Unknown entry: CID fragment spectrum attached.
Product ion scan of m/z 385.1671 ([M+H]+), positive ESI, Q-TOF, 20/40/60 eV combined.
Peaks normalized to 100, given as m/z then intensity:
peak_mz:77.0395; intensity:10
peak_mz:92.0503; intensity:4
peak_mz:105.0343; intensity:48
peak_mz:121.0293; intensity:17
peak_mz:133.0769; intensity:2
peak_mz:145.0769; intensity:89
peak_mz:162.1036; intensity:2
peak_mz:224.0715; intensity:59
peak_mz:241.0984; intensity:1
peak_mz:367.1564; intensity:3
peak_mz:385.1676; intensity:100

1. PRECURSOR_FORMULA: C23H21N4O2+
2. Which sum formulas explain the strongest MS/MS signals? 224.0715 C14H10NO2+, 145.0769 C9H9N2+, 105.0343 C7H5O+, 92.0503 C6H6N+, 77.0395 C6H5+
3. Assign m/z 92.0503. C6H6N+
4. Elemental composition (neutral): C23H20N4O2
5. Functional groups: amide; benzene ring; imidazole
6. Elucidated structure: O=C(NCCc1nc2ccccc2[nH]1)c1ccc(NC(=O)c2ccccc2)cc1
